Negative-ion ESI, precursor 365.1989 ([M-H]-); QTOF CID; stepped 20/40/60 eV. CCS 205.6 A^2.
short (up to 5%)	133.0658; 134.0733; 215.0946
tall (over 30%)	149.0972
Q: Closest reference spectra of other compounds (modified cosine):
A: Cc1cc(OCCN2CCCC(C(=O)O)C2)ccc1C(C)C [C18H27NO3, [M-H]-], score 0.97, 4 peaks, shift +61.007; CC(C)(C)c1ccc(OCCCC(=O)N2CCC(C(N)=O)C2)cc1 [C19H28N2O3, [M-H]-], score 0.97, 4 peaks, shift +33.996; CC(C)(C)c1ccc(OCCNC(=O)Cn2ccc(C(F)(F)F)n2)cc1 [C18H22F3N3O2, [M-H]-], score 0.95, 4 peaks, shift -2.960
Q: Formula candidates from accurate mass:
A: C18H27FN4O3 (-1.5 ppm), C21H26N4O2 (+1.6 ppm), C21H34OS2 (+2.9 ppm), C19H25F3N4 (+8.3 ppm); 42 CHNOPSFCl formulas within 10 ppm
Q: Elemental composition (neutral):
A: C21H26N4O2
Q: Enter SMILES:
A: Cc1cc2ncc(C(=O)NCCOc3ccc(C(C)(C)C)cc3)c(C)n2n1
